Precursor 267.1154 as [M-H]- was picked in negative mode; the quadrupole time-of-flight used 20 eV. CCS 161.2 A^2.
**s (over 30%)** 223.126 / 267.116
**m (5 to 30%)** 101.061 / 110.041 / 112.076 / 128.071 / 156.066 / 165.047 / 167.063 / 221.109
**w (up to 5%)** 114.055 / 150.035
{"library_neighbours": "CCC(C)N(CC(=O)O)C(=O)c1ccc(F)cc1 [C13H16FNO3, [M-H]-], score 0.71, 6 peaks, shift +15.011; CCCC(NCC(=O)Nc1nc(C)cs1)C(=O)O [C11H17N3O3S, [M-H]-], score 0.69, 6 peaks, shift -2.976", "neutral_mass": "268.1223", "candidate_formulas": "C13H17FN2O3 (+1.3 ppm), C16H16N2O2 (+5.6 ppm), C13H20N2O2S (-7.0 ppm), C21H16 (-9.4 ppm); 20 CHNOPSFCl formulas within 10 ppm", "formula": "C13H17FN2O3", "fragments": "223.126 C12H16FN2O-, 221.109 C12H14FN2O-, 167.063 C8H8FN2O-, 165.047 C8H6FN2O-, 156.066 C7H10NO3-, 128.071 C6H10NO2-, 112.076 C6H10NO-, 110.041 C6H5FN-", "groups": "carboxylic acid; amide; secondary amine; benzene ring; aryl fluoride", "smiles": "CCCC(NCC(=O)Nc1cccc(F)c1)C(=O)O"}
